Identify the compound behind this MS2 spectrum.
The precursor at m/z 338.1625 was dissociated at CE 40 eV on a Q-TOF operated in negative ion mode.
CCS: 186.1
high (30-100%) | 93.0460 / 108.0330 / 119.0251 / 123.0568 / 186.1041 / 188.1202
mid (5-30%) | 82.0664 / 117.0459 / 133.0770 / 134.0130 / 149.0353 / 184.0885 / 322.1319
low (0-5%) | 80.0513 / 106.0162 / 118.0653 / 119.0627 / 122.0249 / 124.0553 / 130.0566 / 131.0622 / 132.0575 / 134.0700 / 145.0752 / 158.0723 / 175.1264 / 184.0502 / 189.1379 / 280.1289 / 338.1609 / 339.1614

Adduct [M-H]- -> M = 338.1625 + 1.0073 = 339.1698 Da
Accurate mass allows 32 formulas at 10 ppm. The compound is C18H21N5O2 (+0.7 ppm, 11 rings plus double bonds).
Major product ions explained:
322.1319 C17H16N5O2-, loss of CH4
188.1202 C11H14N3-, loss of C7H6N2O2
186.1041 C11H12N3-, loss of C7H8N2O2
184.0885 C11H10N3-, loss of C7H10N2O2
149.0353 C7H5N2O2-, loss of C11H15N3
123.0568 C6H7N2O-, loss of C12H13N3O
119.0251 C6H3N2O-, loss of C12H17N3O
93.0460 C5H5N2-, loss of C13H15N3O2
82.0664 C5H8N-, loss of C13H12N4O2
Candidate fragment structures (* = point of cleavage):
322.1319 *Oc1cncc(NC(=O)N2Cc3cccnc3N3CCCC3C2)c1
188.1202 *N1Cc2cccnc2N2CCCC2C1
186.1041 *N1Cc2cccnc2N2CCCC2C1
149.0353 *C(=O)Nc1cncc(OC)c1
Verdict: COc1cncc(NC(=O)N2Cc3cccnc3N3CCCC3C2)c1 (formula C18H21N5O2).
